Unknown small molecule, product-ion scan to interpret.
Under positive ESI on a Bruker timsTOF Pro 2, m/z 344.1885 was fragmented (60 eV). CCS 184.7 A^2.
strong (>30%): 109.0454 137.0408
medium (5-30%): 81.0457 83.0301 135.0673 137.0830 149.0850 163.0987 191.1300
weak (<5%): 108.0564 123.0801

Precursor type [M+H]+; M(neutral) = 344.1885 - 1.0073 = 343.1812 Da.
Taking C18H22FN5O from the 36 candidates at 10 ppm (+1.1 ppm error, RDBE 10).
Working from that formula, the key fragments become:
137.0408 C8H6FO+, loss of C10H17N5
109.0454 C7H6F+, loss of C11H17N5O; fluorobenzyl
Identified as 5-fluoro-2-methyl-N-({1-[6-(methylamino)pyrimidin-4-yl]pyrrolidin-2-yl}methyl)benzamide (C18H22FN5O); SMILES: CNc1cc(N2CCCC2CNC(=O)c2cc(F)ccc2C)ncn1
